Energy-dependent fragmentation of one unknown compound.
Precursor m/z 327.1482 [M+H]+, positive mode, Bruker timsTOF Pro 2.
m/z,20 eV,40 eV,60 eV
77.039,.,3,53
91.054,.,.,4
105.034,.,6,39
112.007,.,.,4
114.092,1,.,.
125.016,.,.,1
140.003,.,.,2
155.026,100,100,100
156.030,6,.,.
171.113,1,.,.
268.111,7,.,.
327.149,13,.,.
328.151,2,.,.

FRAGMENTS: 155.026 C8H8ClO+, 105.034 C7H5O+, 77.039 C6H5+
FORMULA: C16H23ClN2O3
SMILES: CNC(=O)C1(COC)CCCN1Cc1ccc(OC)c(Cl)c1
